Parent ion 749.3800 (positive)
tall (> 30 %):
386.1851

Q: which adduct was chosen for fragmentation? [2M+Na]+
Mass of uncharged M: 363.1947
From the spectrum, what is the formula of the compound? C22H25N3O2
Which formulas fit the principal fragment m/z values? 386.1851 C22H25N3NaO2+
Which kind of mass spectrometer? Bruker timsTOF Pro 2
Which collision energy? 40 eV
CCS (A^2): 271.1
